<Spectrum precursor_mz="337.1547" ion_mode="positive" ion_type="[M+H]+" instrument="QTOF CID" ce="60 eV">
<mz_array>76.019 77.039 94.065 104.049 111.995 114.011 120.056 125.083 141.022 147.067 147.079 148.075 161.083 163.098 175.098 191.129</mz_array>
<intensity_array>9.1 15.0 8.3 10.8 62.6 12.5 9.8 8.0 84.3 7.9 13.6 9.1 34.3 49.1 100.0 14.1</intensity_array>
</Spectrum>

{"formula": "C15H21ClN6O", "smiles": "CN(C)c1nnc(C2CC(O)C(CNc3ccc(Cl)cn3)C2)[nH]1"}
